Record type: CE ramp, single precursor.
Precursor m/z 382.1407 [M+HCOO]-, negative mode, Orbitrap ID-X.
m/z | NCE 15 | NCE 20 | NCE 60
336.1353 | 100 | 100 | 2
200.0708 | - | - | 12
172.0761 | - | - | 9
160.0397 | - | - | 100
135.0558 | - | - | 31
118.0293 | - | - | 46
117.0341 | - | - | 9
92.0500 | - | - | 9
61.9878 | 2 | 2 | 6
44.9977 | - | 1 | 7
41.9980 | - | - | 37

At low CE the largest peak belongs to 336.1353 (C19H18N3O3-); by high CE, 160.0397 (C9H6NO2-) is largest.
1. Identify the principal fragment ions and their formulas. 336.1353 C19H18N3O3-, 200.0708 C12H10NO2-, 160.0397 C9H6NO2-, 135.0558 C7H7N2O-, 118.0293 C7H4NO-, 41.9980 CNO-
2. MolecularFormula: C19H19N3O3
3. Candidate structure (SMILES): Cc1ccc(C(=O)NCCCNc2cc(=O)oc3ccccc23)cn1
